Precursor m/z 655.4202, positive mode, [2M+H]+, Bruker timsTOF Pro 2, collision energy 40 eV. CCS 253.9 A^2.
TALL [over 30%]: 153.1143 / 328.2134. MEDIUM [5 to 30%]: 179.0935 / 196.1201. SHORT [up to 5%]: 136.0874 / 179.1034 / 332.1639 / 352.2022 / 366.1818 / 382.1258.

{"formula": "C18H25N5O", "fragments": "328.2134 C18H26N5O+; 196.1201 C8H14N5O+; 179.0935 C8H11N4O+; 153.1143 C7H13N4+", "smiles": "Cc1cc(C)cc(C(C)NC(=O)NCc2nnc3n2CCCC3)c1"}
